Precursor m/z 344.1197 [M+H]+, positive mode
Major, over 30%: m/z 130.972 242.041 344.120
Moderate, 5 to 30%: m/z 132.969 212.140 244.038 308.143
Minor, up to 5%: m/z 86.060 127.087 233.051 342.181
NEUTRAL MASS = 343.1121
CANDIDATE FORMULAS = C15H22ClN3O2S (+0.9 ppm), C13H13N9O3 (-5.0 ppm), C16H23ClNO3P (+5.9 ppm), C8H16F3N9OS (-7.7 ppm), C11H17F4N5OS (+10.0 ppm); 71 CHNOPSFCl formulas within 10 ppm
FORMULA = C15H22ClN3O2S
FRAGMENTS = 308.143 C15H22N3O2S+, 242.041 C11H13ClNOS+, 130.972 C5H4ClS+
SMILES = CC(=O)NCCNC(=O)C1CCN(Cc2ccc(Cl)s2)CC1
INSTRUMENT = Bruker timsTOF Pro 2
COLLISION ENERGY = 20 eV
CCS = 181.9
